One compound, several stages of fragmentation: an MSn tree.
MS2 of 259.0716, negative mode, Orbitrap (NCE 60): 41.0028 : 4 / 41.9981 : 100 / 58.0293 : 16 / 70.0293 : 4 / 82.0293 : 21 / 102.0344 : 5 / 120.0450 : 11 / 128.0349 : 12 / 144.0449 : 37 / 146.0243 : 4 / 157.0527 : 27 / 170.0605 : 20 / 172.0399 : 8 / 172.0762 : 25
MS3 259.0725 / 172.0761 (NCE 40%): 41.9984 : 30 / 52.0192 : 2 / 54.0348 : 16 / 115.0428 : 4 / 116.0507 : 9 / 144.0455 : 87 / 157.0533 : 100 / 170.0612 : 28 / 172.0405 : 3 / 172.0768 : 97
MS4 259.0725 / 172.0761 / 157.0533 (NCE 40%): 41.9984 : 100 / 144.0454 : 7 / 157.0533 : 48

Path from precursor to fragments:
C13H11N2O4-, minus C2HNO3 gives C11H10NO-, minus CH3 gives C10H7NO-
1. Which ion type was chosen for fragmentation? [M-H]-
2. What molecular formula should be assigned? C13H12N2O4
3. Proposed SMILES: N1C(=O)CCC(N2C(=O)c3ccccc3C2O)C1=O
